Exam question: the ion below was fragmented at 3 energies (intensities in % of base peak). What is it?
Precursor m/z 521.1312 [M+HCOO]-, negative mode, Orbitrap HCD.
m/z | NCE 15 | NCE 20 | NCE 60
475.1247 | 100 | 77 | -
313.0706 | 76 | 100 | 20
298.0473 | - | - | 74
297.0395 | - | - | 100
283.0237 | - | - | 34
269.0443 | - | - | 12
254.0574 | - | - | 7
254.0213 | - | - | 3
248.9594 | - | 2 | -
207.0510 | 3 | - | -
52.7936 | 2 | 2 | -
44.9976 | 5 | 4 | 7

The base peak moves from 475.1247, C23H23O11-, at the lowest energy to 297.0395, C16H9O6-, at the highest.
Question: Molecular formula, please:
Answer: C23H24O11
Question: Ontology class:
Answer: Phenylpropanoids and polyketides > Flavonoids
Question: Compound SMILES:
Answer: COc1ccc(-c2cc(=O)c3c(O)c(OC)c(OC4OC(CO)C(O)C(O)C4O)cc3o2)cc1
Question: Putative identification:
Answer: linaroside
Question: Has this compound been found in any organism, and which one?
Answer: Linaria sessilis, Linaria kokanica, Lantana camara, Linaria kurdica
